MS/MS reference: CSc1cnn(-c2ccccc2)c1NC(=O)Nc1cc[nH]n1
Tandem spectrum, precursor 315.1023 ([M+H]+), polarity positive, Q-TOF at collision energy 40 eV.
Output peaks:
+++ (>30%): [159.079,110.035,84.056,132.068,131.061]
++ (5-30%): [158.072,185.059,119.061]
Collision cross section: 175.9
